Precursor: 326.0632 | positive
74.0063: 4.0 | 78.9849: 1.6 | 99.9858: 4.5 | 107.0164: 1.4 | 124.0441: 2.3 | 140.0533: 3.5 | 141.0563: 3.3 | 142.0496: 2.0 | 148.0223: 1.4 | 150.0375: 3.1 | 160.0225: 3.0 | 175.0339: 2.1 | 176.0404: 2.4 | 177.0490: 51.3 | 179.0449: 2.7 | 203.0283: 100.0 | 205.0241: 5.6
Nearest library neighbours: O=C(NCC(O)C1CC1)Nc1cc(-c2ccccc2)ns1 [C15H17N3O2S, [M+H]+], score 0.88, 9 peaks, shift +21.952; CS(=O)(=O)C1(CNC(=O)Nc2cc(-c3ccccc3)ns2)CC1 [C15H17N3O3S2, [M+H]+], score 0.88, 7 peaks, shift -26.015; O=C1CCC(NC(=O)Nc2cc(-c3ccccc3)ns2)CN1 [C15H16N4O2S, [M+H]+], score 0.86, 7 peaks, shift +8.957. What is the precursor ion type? [M+H]+. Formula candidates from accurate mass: C21H11NOS (-0.7 ppm), C13H15N3O3S2 (+1.4 ppm), C8H16ClF3N3O3P (-3.3 ppm), C9H13ClFN5O5 (-9.2 ppm); 81 CHNOPSFCl formulas within 10 ppm. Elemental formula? C13H15N3O3S2. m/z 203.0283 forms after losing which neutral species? C3H9NO2S. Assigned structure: CS(=O)(=O)CCNC(=O)Nc1cc(-c2ccccc2)ns1. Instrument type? Bruker timsTOF Pro 2. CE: 40 eV. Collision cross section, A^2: 173.9.
